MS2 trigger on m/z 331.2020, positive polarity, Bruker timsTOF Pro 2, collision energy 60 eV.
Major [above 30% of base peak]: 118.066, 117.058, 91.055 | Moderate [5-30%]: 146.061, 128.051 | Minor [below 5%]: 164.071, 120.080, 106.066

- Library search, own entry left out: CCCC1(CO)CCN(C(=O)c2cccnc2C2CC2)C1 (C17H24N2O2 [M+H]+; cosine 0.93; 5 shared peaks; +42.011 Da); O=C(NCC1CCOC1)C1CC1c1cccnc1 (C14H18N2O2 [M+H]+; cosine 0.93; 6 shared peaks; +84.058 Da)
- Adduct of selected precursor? [M+H]+
- Formula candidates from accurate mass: C19H26N2O3 (+1.2 ppm), C15H30F3O2P (+3.5 ppm), C13H27N6O2P (+4.3 ppm), C14H26F4N2O2 (+5.1 ppm); 26 CHNOPSFCl formulas within 10 ppm
- Based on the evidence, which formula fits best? C19H26N2O3
- Candidate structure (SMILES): C1CCCC(N(CC(=O)OCC)C(=O)C2CC2c2cccnc2)C1
